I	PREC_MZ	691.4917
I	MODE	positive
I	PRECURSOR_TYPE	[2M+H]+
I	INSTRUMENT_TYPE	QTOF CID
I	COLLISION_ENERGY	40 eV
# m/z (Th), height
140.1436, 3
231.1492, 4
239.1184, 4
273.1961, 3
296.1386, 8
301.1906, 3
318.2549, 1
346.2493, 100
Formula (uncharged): C20H31N3O2
Give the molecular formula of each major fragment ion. 346.2493 C20H32N3O2+; 239.1184 C15H15N2O+; 231.1492 C14H19N2O+; 140.1436 C9H18N+
Give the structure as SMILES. CN(C)C(=O)Cc1ccc(NC2CCCN(CC(C)(C)C)C2=O)cc1
